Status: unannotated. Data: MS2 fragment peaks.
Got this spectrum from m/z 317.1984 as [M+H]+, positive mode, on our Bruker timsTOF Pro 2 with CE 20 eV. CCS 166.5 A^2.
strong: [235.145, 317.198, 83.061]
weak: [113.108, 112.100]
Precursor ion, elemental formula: C17H25N4O2+. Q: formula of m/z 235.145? C13H19N2O2+. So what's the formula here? C17H24N4O2. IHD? 8. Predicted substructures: amide; tertiary amine; piperazine; furan; imidazole. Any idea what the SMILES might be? o1ccc(CCC(=O)N2CCN(CC)C(c3nccn3C)C2)c1.
